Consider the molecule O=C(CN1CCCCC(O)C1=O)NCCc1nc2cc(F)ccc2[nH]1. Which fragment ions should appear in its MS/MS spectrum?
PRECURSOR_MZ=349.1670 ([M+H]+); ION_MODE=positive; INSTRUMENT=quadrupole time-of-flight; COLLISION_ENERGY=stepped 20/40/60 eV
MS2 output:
strong (>30%): 349.167 170.082 163.067 142.087 114.092
medium (5-30%): 180.094 169.098 110.041 85.065 70.066
weak (<5%): 331.157 151.087 151.067 96.081
CCS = 177.3
